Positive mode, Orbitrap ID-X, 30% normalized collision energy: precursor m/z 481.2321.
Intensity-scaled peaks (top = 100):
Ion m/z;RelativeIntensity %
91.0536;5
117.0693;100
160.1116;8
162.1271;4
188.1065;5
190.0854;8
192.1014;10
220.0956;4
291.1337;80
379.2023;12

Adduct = [M+H-H2O]+
Formula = C27H34N2O7
Class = Carboxylic acids and derivatives / Amino acids, peptides, and analogues
Name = Moexipril
Smiles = CCOC(=O)C(CCc1ccccc1)NC(C)C(=O)N1Cc2cc(OC)c(OC)cc2CC1C(=O)O
